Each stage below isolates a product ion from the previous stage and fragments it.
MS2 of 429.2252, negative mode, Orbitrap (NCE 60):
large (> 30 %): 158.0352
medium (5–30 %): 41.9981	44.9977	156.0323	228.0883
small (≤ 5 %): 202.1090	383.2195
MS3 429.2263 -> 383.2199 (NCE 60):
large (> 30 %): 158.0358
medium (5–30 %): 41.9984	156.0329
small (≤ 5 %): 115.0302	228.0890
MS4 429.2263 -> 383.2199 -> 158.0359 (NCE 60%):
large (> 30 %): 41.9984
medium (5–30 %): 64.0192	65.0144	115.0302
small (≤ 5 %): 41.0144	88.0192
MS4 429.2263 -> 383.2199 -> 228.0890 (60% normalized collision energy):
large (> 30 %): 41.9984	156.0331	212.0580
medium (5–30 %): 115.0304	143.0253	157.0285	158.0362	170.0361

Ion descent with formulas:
C21H29N6O4- -(CH2O2)-> C20H27N6O2- -(C9H17NO)-> C11H10N5O-
- What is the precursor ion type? [M+HCOO]-
- Molecular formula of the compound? C20H28N6O2
- SMILES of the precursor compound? CN(C)c1ncn(-c2cccc(NC(=O)N3CCC(C4CCOCC4)C3)c2)n1
